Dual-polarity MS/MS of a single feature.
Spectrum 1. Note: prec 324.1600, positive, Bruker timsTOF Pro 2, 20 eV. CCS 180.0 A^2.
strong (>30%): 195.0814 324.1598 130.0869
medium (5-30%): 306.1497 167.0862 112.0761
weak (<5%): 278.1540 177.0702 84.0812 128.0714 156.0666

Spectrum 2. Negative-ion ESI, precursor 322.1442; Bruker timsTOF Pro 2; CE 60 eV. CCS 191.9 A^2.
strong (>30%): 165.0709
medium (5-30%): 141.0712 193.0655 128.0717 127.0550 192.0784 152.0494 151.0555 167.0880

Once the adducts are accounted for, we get 323.1527 from 324.1600 as [M+H]+; 323.1515 from 322.1442 as [M-H]-.
formula: C20H21NO3
fragments: from the [M-H]- precursor, 193.0655 C14H9O-, 165.0709 C13H9-, 141.0712 C11H9-, 128.0717 C6H10NO2-, 127.0550 C10H7-
smiles: O=C(O)C1CCCN(C(=O)C2CC2c2ccc3ccccc3c2)C1
